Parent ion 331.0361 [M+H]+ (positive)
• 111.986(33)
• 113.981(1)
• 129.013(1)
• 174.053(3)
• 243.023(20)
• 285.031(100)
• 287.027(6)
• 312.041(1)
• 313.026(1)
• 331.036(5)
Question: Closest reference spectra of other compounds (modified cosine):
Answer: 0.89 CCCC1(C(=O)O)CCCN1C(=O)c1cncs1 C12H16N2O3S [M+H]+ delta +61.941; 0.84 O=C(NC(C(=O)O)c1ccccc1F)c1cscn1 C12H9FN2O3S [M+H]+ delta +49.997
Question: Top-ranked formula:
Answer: C13H9F3N2O3S
Question: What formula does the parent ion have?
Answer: C13H10F3N2O3S+
Question: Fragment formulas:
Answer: 285.031 C12H8F3N2OS+
Question: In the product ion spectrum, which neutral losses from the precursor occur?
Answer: CH2O2 (formic acid (or H2O + CO)) to 285.031
Question: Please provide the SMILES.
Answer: O=C(NC(C(=O)O)c1ccccc1C(F)(F)F)c1cscn1
Question: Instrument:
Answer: Bruker timsTOF Pro 2
Question: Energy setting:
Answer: 20 eV
Question: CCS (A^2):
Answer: 162.0
